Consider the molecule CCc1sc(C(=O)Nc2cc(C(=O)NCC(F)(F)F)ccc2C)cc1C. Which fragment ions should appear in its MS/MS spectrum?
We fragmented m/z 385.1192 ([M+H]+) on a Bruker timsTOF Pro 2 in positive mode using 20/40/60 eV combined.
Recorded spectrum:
[91.0550,0.08]
[99.0271,0.08]
[110.0193,0.08] <C3H3F3N+>
[127.0585,0.12]
[138.0144,0.08]
[153.0380,1.00]
[286.0901,0.44] <C16H16NO2S+>
[385.1202,0.36] <C18H20F3N2O2S+>
